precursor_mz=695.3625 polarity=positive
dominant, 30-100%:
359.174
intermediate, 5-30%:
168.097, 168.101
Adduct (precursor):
[2M+Na]+
Best-fit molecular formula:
C18H25FN2O3
Degree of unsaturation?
7
Detected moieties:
alcohol; urea; benzene ring; aryl fluoride
Tentative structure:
CN(CC1(O)CCOCC1)C(=O)NC1CCCc2cc(F)ccc21
Instrument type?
Bruker timsTOF Pro 2
Energy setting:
40 eV
Collision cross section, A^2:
253.4
